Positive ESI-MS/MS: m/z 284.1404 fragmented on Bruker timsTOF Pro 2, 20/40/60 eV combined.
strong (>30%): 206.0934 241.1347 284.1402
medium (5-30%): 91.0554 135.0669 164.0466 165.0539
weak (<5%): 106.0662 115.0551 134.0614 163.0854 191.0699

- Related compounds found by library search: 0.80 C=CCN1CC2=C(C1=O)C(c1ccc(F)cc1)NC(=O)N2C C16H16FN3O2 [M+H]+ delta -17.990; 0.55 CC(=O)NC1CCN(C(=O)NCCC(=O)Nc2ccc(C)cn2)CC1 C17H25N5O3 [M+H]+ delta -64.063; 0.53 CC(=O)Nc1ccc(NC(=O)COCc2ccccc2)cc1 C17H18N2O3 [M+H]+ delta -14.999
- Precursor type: [M+H]+
- Candidate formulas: C15H22ClNO2 (-2.8 ppm), C16H17N3O2 (+3.7 ppm), C12H23ClFNO3 (-6.8 ppm), C11H17F4N3O (+8.3 ppm), C13H18F5N (-9.9 ppm); 21 CHNOPSFCl formulas within 10 ppm
- Give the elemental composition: C16H17N3O2
- Which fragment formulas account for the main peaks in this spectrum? 241.1347 C15H17N2O+; 206.0934 C10H12N3O2+; 191.0699 C9H9N3O2+; 165.0539 C7H7N3O2+; 164.0466 C7H6N3O2+; 135.0669 C8H9NO+; 106.0662 C7H8N+; 91.0554 C7H7+
- Diagnostic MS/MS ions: 91.0554 = benzyl/tropylium
- Deduced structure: C=CCN1CC2=C(C1=O)C(c1ccccc1)NC(=O)N2C
